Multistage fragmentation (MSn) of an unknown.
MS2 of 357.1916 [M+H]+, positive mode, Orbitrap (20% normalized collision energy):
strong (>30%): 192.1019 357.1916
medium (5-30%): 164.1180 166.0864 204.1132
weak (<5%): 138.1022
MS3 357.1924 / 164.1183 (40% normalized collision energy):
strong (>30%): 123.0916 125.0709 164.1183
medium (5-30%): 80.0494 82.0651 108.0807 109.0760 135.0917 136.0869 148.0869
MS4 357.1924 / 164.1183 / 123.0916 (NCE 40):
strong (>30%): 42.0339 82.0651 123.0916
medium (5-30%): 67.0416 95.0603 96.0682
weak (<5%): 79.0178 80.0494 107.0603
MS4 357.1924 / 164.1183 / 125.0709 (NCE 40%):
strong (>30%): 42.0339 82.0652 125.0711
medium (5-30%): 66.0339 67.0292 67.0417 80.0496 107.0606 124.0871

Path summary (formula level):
C19H25N4O3+, minus C10H11NO3 gives C9H14N3+, minus C2H3N gives C7H11N2+
- So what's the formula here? C19H24N4O3
- Elucidated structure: COc1cc(OC)cc(N2CCC(N(C)c3nc(C)cc(C)n3)C2=O)c1
